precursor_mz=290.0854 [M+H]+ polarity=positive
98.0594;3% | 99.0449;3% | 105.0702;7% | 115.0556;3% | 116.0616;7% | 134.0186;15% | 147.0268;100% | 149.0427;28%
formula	C15H15NO3S
groups	carboxylic acid; amide; benzene ring; thiophene
smiles	O=C(Cc1csc2ccccc12)NC1CC(C(=O)O)C1
instrument	Bruker timsTOF Pro 2
collision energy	40 eV
ccs	171.9
